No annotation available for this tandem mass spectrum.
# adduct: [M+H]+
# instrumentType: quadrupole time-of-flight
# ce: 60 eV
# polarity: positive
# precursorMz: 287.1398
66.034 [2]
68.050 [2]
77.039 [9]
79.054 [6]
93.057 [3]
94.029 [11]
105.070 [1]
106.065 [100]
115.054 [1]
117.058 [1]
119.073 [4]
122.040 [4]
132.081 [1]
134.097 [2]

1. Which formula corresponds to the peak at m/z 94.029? C5H4NO+
2. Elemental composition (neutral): C16H18N2O3
3. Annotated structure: COC(=O)C(C)Cc1ccc(NC(=O)c2ccc[nH]2)cc1
